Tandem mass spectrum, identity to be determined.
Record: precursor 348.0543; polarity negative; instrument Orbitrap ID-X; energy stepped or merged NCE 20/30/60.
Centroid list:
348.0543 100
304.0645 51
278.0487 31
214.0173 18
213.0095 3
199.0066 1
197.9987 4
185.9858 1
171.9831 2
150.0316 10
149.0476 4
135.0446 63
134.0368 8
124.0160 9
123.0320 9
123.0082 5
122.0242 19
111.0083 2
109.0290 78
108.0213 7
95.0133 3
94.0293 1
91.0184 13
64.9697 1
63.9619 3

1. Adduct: [M-H]-
2. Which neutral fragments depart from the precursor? CO2 (carbon dioxide) to 304.0645
3. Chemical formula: C16H15NO6S
4. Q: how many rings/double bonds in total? 10
5. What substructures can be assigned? carboxylic acid; sulfonamide; benzene ring
6. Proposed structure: O=C(O)c1ccc(CNS(=O)(=O)c2ccc3c(c2)OCCO3)cc1
